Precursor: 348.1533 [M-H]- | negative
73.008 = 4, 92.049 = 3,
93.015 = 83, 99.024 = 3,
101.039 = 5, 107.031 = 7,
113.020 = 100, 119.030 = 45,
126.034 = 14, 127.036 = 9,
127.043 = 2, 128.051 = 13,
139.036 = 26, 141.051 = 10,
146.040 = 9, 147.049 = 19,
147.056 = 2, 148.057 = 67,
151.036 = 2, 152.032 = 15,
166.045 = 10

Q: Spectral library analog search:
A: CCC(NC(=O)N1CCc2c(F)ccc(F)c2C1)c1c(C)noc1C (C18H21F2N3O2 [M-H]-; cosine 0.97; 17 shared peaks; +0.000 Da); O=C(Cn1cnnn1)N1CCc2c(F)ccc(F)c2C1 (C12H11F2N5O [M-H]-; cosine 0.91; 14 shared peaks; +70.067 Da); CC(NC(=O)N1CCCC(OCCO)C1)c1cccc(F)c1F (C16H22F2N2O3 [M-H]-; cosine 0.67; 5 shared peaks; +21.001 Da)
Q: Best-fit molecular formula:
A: C18H21F2N3O2
Q: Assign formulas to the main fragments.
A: 148.057 C9H7FN-, 139.036 C8H5F2-, 119.030 C8H4F-, 113.020 C6H3F2-, 93.015 C6H2F-
Q: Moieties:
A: urea, benzene ring, aryl fluoride
Q: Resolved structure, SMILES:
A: Cc1noc(C)c1CC(C)NC(=O)N1CCc2c(F)ccc(F)c2C1
Q: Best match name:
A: N-[1-(3,5-dimethyl-1,2-oxazol-4-yl)propan-2-yl]-5,8-difluoro-1,2,3,4-tetrahydroisoquinoline-2-carboxamide
Q: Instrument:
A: Bruker timsTOF Pro 2
Q: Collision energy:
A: 60 eV
Q: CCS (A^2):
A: 183.1
